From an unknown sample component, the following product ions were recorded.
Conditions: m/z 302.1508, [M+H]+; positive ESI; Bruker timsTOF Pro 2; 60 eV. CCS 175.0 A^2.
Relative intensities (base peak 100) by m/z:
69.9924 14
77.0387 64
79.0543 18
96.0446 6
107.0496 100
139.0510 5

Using [M+H]+, the arithmetic 302.1508 - 1.0073 gives 301.1435 Da for M.
There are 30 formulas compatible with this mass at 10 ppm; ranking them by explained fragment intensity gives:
C13H20FN3O4 -0.9 ppm, 100%
C14H24NO4P -2.6 ppm, 100%
C16H19N3O3 +2.9 ppm, 100%
C15H24ClNO3 -3.1 ppm, 100%
Candidate C16H19N3O3 preferred (+2.9 ppm, RDBE 9); candidates such as C13H20FN3O4 achieve the same coverage only with more heteroatom kinds.
How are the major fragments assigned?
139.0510 C6H7N2O2+, loss of C10H13NO
107.0496 C7H7O+, loss of C9H13N3O2
96.0446 C5H6NO+, loss of C11H14N2O2
79.0543 C6H7+, loss of C10H13N3O3
77.0387 C6H5+, loss of C10H15N3O3; phenyl
This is 1-cyclopropyl-3-(4,5-dimethyl-1,3-oxazol-2-yl)-1-[(3-hydroxyphenyl)methyl]urea (C16H19N3O3): Cc1nc(NC(=O)N(Cc2cccc(O)c2)C2CC2)oc1C
